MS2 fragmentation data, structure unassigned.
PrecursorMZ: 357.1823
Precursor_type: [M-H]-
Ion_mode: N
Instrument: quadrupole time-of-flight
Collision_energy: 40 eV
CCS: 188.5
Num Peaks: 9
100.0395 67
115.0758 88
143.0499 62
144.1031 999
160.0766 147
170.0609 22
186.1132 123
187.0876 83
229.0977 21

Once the [M-H]- adduct is accounted for, M = 357.1823 + 1.0073 = 358.1896 Da.
Got 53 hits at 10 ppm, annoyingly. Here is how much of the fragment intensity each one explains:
C20H26N2O4 +0.9 ppm, 100%
C13H26N8O2S -1.0 ppm, 97%
C14H27N6O3P +3.8 ppm, 97%
Since C20H26N2O4 explains more fragment intensity than any rival, it was chosen (+0.9 ppm, RDBE 9).
Explaining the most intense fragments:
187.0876 C11H11N2O-, loss of C9H14O3
186.1132 C9H16NO3-, loss of C11H9NO
160.0766 C10H10NO-, loss of C10H15NO3
144.1031 C7H14NO2-, loss of C13H11NO2
115.0758 C6H11O2-, loss of C14H14N2O2
Verdict: C1=CN(C(C)=O)C(CC(=O)NCC(CC(C)C)C(=O)O)c2ccccc21 (formula C20H26N2O4).
